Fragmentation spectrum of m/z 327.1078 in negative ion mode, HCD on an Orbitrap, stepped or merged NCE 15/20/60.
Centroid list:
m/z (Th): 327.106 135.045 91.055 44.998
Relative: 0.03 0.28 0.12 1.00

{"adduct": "[M+HCOO]-", "formula": "C14H18O6", "smiles": "CC1OC(OC(=O)Cc2ccccc2)C(O)C(O)C1O", "name": "Phenylacetyl 6-deoxy-alpha-L-talopyranoside"}
